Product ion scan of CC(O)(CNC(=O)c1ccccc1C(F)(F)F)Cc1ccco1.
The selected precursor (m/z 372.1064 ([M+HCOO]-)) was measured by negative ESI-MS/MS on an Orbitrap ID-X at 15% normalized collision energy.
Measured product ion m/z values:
mz,intensity
44.998,339
244.058,286
326.100,999
